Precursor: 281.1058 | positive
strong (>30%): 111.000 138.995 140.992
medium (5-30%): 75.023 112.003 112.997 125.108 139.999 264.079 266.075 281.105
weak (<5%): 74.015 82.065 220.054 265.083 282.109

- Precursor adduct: [M+H]+
- How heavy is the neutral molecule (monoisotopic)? 280.0979
- Possible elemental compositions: C9H14F2N4O4 (+0.8 ppm), C14H17ClN2O2 (+2.4 ppm), C11H17FO7 (+9.6 ppm); 32 CHNOPSFCl formulas within 10 ppm
- Best-fit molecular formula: C14H17ClN2O2
- Structure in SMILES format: NC(=O)CC1CCN(C(=O)c2cccc(Cl)c2)CC1
- Which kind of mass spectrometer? Bruker timsTOF Pro 2
- Energy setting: stepped 20/40/60 eV
- CCS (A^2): 164.3
